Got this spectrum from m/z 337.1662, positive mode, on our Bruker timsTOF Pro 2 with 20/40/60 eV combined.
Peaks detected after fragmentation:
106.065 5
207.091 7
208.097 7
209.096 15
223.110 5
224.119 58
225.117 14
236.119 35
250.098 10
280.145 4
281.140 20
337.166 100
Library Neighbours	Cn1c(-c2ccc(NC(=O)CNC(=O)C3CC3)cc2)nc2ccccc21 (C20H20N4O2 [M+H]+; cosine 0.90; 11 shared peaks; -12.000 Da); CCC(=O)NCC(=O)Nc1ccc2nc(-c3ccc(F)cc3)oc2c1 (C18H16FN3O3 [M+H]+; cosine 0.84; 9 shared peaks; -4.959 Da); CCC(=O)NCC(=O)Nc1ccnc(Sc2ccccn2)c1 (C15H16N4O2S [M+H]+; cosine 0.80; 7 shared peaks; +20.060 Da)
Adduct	[M+H]+
Formula	C19H20N4O2
Rdbe	12
Smiles	CCC(=O)NCC(=O)Nc1ccc(-c2nc3ccccc3n2C)cc1
Name	N-({[4-(1-methyl-1H-1,3-benzodiazol-2-yl)phenyl]carbamoyl}methyl)propanamide
